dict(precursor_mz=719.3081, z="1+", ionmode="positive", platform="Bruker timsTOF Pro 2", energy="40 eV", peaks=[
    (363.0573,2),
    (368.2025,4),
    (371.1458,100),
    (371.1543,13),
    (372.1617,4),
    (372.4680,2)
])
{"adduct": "[2M+Na]+", "formula": "C20H20N4O2", "precursor_ion": "C40H40N8NaO4+"}
